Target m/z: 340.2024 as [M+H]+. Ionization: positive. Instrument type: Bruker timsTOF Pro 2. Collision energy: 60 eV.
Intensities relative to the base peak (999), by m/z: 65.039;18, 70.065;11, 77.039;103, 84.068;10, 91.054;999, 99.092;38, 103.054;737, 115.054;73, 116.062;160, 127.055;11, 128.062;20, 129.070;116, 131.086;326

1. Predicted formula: C20H25N3O2
2. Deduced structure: Cc1cc(CN2CCN(C(=O)C3(c4ccccc4)CCC3)CC2)no1
